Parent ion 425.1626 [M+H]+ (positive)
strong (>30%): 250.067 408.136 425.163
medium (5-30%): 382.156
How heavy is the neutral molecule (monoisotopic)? 424.1547. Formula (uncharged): C22H21FN4O4. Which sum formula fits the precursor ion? C22H22FN4O4+. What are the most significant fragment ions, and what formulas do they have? 408.136 C22H19FN3O4+; 382.156 C21H21FN3O3+; 250.067 C16H9FNO+. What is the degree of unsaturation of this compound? 14. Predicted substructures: carboxylic acid, amide, urea, benzene ring, pyridine, aryl fluoride. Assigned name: EiM08-22274. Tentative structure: NC(=O)NCCCC(NC(=O)c1cc(-c2ccc(F)cc2)nc2ccccc12)C(=O)O. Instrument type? Orbitrap ID-X. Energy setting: NCE 20.
